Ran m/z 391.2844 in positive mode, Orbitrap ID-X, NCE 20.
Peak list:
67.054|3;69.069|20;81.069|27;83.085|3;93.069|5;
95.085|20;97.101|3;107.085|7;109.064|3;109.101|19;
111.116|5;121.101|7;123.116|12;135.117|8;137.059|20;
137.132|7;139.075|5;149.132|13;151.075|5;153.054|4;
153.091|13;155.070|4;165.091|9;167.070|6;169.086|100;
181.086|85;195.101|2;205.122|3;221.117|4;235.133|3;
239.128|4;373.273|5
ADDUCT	[M+H]+
FORMULA	C24H38O4
CLASS	Lipids and lipid-like molecules > Prenol lipids
NAME	antroquinonol
SMILES	COC1=C(OC)C(O)C(CC=C(C)CCC=C(C)CCC=C(C)C)C(C)C1=O
